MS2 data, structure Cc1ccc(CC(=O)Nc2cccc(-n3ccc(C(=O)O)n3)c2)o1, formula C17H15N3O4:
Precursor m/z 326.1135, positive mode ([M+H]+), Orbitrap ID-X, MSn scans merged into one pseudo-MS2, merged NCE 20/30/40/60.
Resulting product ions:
43.0179 27.5 (C2H3O+); 65.0385 5.1 (C5H5+); 67.0541 5.1 (C5H7+); 95.0491 100.0 (C6H7O+); 214.0612 7.8 (C11H8N3O2+); 230.0558 4.4 (C11H8N3O3+); 308.1030 3.7 (C17H14N3O3+); 326.1136 20.1 (C17H16N3O4+)
